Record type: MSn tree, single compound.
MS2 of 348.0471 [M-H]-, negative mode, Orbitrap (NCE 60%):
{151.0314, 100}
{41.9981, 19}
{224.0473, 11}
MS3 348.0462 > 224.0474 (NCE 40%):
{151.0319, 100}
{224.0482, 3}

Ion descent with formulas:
C17H15ClNO3S- -(C6H4OS)-> C11H11ClNO2-
FORMULA: C17H16ClNO3S
SMILES: O=C(O)C1CN(C(=O)Cc2ccsc2)CC1c1ccc(Cl)cc1
